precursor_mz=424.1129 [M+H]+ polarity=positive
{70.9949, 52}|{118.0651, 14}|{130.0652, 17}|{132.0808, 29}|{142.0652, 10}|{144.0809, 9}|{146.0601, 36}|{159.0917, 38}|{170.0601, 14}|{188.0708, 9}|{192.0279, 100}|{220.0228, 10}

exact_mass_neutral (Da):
423.1053
What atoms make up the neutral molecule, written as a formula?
C22H18FN3O3S
Calc. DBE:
15
2D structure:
O=C(Cc1csc(-c2ccc(F)cc2)n1)NC(Cc1c[nH]c2ccccc12)C(=O)O
Instrument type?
Orbitrap ID-X
Energy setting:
60% (normalized)
